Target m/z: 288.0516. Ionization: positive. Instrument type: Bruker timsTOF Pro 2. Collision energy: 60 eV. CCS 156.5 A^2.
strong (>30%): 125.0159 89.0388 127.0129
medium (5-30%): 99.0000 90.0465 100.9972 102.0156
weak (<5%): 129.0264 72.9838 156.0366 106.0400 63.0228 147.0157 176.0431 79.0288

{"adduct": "[M+H]+", "formula": "C12H9ClF3N3", "smiles": "FC(F)(F)c1ccnc(NCc2ccccc2Cl)n1"}
